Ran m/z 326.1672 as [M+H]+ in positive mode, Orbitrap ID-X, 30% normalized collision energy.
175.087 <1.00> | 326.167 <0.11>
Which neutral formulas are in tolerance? C16H21F2N3O2 (-0.8 ppm), C11H27N5O2S2 (-2.1 ppm), C12H28N3O3PS (+3.1 ppm), C11H24FN5O3S (+4.7 ppm); 17 CHNOPSFCl formulas within 5 ppm
Give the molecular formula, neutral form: C16H21F2N3O2
Annotate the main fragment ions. 175.087 C10H11N2O+
Structure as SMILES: O=C(Nc1cnc2c(c1)CCCC2)N1CCC(F)(F)C(CO)C1
